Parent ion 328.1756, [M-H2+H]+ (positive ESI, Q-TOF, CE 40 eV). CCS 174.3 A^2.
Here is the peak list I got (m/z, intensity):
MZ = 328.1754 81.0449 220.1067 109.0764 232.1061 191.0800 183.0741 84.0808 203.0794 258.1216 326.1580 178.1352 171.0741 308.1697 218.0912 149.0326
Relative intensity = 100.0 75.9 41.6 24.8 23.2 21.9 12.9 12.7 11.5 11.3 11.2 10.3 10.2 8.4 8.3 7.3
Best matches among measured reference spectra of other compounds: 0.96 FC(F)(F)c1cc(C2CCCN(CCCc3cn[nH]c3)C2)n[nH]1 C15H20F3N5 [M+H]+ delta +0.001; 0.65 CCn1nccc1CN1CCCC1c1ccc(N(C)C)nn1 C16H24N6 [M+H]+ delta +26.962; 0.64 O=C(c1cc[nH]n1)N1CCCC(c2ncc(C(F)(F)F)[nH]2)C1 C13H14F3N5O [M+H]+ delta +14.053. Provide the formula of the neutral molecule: C17H23N5O2. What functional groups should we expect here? amide, imidazole, pyrazole. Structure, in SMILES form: CCn1nc2c(c1C(=O)N1CCc3nc[nH]c3C1)CC(C)OC2C.
